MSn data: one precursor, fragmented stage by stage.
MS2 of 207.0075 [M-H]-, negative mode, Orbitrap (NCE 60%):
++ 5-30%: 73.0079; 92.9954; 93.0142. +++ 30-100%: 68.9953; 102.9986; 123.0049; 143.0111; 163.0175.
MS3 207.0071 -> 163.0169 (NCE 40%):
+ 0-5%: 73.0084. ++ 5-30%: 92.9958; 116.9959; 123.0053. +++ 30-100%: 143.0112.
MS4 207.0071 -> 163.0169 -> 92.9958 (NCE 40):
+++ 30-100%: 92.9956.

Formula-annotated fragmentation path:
C8H3F4O2- -(CO2)-> C7H3F4-
1. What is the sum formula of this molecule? C8H4F4O2
2. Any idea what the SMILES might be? O=C(O)c1ccc(F)cc1C(F)(F)F
